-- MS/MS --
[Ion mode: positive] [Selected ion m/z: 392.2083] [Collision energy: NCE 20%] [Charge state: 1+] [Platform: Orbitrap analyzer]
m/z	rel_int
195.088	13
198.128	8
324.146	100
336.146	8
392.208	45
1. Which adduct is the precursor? [M+H]+
2. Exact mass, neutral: 391.2008
3. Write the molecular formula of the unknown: C22H25N5O2
4. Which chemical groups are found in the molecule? lactam, aniline nitrogen, benzene ring, piperazine, pyrrolidine, imidazole
5. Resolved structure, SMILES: C=CC(C)(C)C12CC3C(=O)NC(Cc4cnc[nH]4)C(=O)N3C1Nc1ccccc12
6. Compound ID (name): 3,12-Dihydroroquefortine
